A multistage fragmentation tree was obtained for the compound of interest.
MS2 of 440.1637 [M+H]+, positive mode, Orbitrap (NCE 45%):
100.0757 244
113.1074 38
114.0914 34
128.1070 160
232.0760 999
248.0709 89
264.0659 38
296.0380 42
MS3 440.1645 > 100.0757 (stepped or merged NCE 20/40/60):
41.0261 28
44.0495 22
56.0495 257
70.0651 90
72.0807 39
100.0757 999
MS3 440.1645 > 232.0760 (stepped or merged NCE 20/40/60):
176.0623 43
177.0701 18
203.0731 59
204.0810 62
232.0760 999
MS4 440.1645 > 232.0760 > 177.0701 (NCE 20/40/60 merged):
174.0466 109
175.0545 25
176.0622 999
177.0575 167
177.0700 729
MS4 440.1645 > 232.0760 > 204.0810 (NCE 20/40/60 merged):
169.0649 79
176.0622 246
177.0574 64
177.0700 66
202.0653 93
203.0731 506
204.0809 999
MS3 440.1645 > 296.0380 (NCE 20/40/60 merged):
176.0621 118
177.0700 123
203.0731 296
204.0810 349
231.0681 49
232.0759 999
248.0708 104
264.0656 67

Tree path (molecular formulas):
C23H26N3O4S+ -(C18H16N2O3S)-> C5H10NO+
C23H26N3O4S+ -(C7H16N2O3S)-> C16H10NO+ -(C2HNO)-> C14H9+
C23H26N3O4S+ -(C7H16N2O3S)-> C16H10NO+ -(CO)-> C15H10N+
C23H26N3O4S+ -(C7H16N2O)-> C16H10NO3S+
Formula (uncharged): C23H25N3O4S
Any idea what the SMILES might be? O=c1[nH]c2c(c3ccccc13)Cc1cc(S(=O)(=O)NCCCN3CCOCC3)ccc1-2
